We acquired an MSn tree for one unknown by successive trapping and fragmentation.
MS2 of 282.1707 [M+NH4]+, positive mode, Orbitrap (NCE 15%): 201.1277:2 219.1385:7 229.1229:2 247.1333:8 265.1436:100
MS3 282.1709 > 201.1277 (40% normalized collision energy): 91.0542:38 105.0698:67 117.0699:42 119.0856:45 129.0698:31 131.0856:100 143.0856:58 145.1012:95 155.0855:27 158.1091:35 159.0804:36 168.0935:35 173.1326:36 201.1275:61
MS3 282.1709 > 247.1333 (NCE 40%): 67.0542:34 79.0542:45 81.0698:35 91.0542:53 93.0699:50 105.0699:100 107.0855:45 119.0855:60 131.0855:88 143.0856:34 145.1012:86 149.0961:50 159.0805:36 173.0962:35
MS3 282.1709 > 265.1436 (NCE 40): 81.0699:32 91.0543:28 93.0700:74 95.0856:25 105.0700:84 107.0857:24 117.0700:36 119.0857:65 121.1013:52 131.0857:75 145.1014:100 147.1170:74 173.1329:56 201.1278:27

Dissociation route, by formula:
C15H24NO4+ -(CH7NO3)-> C14H17O+
C15H24NO4+ -(H5NO)-> C15H19O3+
C15H24NO4+ -(H3N)-> C15H21O4+
{"formula": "C15H20O4", "class": "Terpene lactones", "np_class": "Terpenoids; Sesquiterpenoids; Secogermacrane sesquiterpenoids", "name": "(4R)-3-methylidene-4-[(E)-3-methyl-4-(4-methyl-5-oxooxolan-2-yl)but-2-enyl]oxolan-2-one", "smiles": "C=C1C(=O)OCC1CC=C(C)CC1CC(C)C(=O)O1"}
